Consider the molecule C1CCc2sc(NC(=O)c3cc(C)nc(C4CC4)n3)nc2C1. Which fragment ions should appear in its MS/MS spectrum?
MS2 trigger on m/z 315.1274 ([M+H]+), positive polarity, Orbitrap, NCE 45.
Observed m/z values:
# s [> 30 %]
133.076 [C8H9N2+] 135.091 [C8H11N2+]
# m [5–30 %]
68.049 181.043 [C8H9N2OS+] 297.117 [C16H17N4S+] 315.128 [C16H19N4OS+]
# w [≤ 5 %]
92.049 287.132 [C15H19N4S+]
